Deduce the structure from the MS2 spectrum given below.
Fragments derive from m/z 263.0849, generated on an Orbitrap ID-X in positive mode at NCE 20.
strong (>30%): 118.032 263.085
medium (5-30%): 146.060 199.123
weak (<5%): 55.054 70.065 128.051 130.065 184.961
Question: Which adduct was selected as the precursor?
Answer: [M+H]+
Question: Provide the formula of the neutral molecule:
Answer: C13H14N2O2S
Question: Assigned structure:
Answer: O=S(=O)(c1ccc2ccccc2n1)N1CCCC1
